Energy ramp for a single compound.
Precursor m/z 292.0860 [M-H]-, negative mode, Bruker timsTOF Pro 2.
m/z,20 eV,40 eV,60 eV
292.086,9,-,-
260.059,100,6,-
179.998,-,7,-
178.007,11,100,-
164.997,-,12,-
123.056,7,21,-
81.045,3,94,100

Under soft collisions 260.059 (C13H11ClN3O-) leads; under hard collisions 81.045 (C4H5N2-) leads.
Annotate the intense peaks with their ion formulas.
260.059 C13H11ClN3O-; 178.007 C9H5ClNO-; 123.056 C6H7N2O-; 81.045 C4H5N2-
Based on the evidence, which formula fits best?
C14H16ClN3O2
Assigned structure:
COCC(NC(=O)c1ccnn1C)c1ccc(Cl)cc1
